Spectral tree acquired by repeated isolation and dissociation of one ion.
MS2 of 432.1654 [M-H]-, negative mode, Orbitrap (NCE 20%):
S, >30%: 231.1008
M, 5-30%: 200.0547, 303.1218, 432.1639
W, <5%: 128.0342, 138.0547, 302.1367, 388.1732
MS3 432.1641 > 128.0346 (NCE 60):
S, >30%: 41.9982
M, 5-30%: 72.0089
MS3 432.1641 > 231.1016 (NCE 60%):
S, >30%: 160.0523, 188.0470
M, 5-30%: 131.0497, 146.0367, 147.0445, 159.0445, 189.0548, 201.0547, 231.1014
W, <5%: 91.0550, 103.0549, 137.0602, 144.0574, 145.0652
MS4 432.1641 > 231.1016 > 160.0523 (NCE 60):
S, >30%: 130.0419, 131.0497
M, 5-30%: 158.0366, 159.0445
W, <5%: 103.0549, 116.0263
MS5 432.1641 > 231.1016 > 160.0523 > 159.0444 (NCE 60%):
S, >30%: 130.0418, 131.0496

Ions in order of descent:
C22H26NO8- -(C17H20O5)-> C5H6NO3-
C22H26NO8- -(C8H11NO5)-> C14H15O3- -(C4H7O)-> C10H8O2- -(H)-> C10H7O2-
Q: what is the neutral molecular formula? C22H27NO8. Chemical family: Organic acids and derivatives > Carboxylic acids and derivatives. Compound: EiM07-16994. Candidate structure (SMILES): C(CCC(=O)O)(NC(=O)C(C)Oc1ccc2c(CCCC)cc(=O)oc2c1C)C(=O)O.
